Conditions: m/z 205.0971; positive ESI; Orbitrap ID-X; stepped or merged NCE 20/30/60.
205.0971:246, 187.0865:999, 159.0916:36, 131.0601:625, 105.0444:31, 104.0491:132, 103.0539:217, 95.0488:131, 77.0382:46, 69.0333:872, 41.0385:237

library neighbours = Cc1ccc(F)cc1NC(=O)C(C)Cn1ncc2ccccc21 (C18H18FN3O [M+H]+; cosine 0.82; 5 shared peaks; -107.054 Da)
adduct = [M+H]+
neutral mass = 204.0899
candidate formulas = C11H12N2O2 (-0.3 ppm), C6H13ClN6 (+3.9 ppm)
formula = C11H12N2O2
fragments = 187.0865 C11H11N2O+; 131.0601 C8H7N2+; 77.0382 C6H5+; 69.0333 C4H5O+; 41.0385 C3H5+
groups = carboxylic acid, benzene ring, pyrazole
smiles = OC(=O)C(C)Cn1ncc2ccccc21
